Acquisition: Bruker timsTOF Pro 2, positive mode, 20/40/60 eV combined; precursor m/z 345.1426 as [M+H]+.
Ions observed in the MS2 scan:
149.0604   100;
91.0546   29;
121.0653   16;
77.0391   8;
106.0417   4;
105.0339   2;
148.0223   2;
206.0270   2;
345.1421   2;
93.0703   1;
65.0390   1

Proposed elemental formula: C16H19F3N2O3. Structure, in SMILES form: COc1cc(C(=O)N(C)C2CCN(CC(F)(F)F)C2=O)ccc1C.
